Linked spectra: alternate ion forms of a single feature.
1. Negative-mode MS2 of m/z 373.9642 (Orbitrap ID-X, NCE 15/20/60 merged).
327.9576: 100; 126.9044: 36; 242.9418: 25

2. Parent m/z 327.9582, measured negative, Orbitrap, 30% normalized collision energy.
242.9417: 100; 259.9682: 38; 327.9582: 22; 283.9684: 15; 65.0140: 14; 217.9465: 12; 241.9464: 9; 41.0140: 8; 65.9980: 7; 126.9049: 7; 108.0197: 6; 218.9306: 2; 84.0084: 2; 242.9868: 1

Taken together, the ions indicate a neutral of 328.9660 from 373.9642 as [M+HCOO]-; 328.9655 from 327.9582 as [M-H]-.
Question: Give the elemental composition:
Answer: C10H8IN3O2
Question: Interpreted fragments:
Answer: from the [M+HCOO]- precursor, 327.9576 C10H7IN3O2-; 126.9044 I-
Question: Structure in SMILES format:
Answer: Nc1nc(Oc2ccc(I)cc2)cc(=O)[nH]1
Question: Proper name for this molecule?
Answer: 2-amino-6-(4-iodophenoxy)-4-pyrimidinol
